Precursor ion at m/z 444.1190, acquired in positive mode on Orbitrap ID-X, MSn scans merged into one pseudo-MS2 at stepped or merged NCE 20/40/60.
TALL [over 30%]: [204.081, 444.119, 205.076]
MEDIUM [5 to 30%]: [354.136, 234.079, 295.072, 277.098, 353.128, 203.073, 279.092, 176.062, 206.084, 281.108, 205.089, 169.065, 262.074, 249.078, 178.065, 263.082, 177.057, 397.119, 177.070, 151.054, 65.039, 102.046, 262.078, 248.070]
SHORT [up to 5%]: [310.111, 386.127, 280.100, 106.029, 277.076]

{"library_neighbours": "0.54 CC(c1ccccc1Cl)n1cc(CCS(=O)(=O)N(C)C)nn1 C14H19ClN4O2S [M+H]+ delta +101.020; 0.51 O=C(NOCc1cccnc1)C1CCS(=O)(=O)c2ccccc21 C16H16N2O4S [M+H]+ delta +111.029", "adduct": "[M+H]+", "candidate_formulas": "C24H17N3O6 (0.0 ppm), C14H27Cl2F3N3O3P (-0.4 ppm), C26H22NO2PS (+1.9 ppm), C17H19F6N3O2S (+3.4 ppm); 137 CHNOPSFCl formulas within 5 ppm", "formula": "C24H17N3O6", "fragments": "354.136 C23H18N2O2+; 234.079 C15H10N2O+; 205.076 C14H9N2+", "rdbe": "18", "name": "QNZ46", "smiles": "COc1ccc2nc(C=Cc3cccc([N+](=O)[O-])c3)n(-c3ccc(C(=O)O)cc3)c(=O)c2c1"}
